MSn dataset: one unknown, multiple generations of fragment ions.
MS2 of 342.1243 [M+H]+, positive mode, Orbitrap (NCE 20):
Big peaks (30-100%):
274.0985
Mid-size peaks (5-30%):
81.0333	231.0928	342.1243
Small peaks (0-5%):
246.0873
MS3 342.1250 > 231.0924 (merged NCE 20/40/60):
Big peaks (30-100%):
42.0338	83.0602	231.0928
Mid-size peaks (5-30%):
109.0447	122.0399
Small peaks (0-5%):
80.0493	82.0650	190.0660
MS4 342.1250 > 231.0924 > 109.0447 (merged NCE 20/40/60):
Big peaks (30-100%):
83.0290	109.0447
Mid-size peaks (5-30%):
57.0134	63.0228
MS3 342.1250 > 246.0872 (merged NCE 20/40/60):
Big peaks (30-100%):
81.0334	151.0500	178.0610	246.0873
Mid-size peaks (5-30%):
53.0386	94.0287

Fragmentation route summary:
C18H17FN3O3+ -(C5H5NO2)-> C13H12FN2O+ -(C6H6N2O)-> C7H6F+
C18H17FN3O3+ -(C6H5F)-> C12H12N3O3+
State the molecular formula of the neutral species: C18H16FN3O3
Please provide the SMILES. C(c1ccco1)N1CC2=C(C1=O)C(c1ccc(F)cc1)NC(=O)N2C
